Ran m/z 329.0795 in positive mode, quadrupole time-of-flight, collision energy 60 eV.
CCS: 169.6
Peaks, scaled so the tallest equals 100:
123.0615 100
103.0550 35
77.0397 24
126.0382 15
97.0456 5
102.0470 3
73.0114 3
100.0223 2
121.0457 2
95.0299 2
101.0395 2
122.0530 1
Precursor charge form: [M+H]+. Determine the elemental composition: C14H17FN2O2S2. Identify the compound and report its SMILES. c1(C(C)NS(=O)(=O)Cc2ccc(C)cc2F)nc(C)cs1.
